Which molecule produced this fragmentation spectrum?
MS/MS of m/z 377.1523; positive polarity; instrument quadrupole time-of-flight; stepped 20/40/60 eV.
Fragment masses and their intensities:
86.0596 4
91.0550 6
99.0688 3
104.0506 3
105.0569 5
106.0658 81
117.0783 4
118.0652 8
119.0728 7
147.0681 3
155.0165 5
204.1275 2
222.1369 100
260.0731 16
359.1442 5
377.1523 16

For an [M+H]+ ion, the uncharged species has mass 377.1523 - 1.0073 = 376.1450 Da.
Of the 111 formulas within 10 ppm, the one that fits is C19H24N2O4S (-1.7 ppm, RDBE 9).
Consistent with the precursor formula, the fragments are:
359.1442 C19H23N2O3S+, loss of water (H2O)
260.0731 C14H14NO2S+, loss of C5H11NO2
222.1369 C12H18N2O2+, loss of C7H7O2S
155.0165 C7H7O2S+, loss of C12H18N2O2
119.0728 C8H9N+, loss of C11H16NO4S
118.0652 C8H8N+, loss of C11H17NO4S
106.0658 C7H8N+, loss of C12H17NO4S
105.0569 C7H7N+, loss of C12H18NO4S
91.0550 C7H7+, loss of C12H18N2O4S
It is N-(1-hydroxypropan-2-yl)-3-(N-phenyl-4-methylbenzenesulfonamido)propanamide, C19H24N2O4S; SMILES string Cc1ccc(S(=O)(=O)N(CCC(=O)NC(C)CO)c2ccccc2)cc1.
